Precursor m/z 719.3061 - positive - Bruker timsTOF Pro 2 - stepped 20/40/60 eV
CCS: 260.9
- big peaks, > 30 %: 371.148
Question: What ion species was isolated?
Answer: [2M+Na]+
Question: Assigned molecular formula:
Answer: C20H20N4O2
Question: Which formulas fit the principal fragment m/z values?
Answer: 371.148 C20H20N4NaO2+
